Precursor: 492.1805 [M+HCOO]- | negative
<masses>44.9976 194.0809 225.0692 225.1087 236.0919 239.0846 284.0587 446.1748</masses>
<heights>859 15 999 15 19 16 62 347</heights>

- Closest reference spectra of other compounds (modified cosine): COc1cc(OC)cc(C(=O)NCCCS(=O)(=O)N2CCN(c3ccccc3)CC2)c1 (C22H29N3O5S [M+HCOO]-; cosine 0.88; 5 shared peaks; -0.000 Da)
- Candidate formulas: C25H26ClN5O (-0.7 ppm), C22H29N3O5S (-1.1 ppm), C14H31ClFN7O4S (-1.7 ppm), C17H29F4N3O4S (+1.8 ppm); 87 CHNOPSFCl formulas within 5 ppm
- Suggest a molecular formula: C22H29N3O5S
- Assigned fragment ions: 446.1748 C22H28N3O5S-; 284.0587 C12H14NO5S-; 225.0692 C10H13N2O2S-
- Neutral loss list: CH2O2 (formic acid from the adduct) to 446.1748
- Suggested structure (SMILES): COc1ccc(CC(=O)NCCS(=O)(=O)N2CCN(c3ccccc3)CC2)cc1OC
- Which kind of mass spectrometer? Orbitrap ID-X
- Energy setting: NCE 20
